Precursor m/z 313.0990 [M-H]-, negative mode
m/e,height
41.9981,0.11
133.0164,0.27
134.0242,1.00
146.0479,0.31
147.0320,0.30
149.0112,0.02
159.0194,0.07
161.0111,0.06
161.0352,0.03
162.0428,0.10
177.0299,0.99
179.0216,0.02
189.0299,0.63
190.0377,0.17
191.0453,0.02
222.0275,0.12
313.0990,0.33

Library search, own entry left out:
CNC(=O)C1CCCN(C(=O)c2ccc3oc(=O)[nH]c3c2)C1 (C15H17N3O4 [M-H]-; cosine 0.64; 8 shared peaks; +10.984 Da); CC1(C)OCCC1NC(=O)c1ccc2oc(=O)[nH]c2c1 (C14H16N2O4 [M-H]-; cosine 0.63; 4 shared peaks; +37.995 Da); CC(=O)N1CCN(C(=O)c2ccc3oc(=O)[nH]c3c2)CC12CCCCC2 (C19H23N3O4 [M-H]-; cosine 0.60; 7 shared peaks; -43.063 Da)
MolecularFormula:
C17H15FN2O3
For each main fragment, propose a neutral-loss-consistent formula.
190.0377 C9H6N2O3-, 189.0299 C9H5N2O3-, 177.0299 C8H5N2O3-, 162.0428 C8H6N2O2-, 146.0479 C8H6N2O-, 134.0242 C7H4NO2-, 133.0164 C7H3NO2-, 41.9981 CNO-
Proposed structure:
CC(CNC(=O)c1cccc2[nH]c(=O)oc12)c1cccc(F)c1
Instrument:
Orbitrap ID-X
Energy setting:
NCE 45%
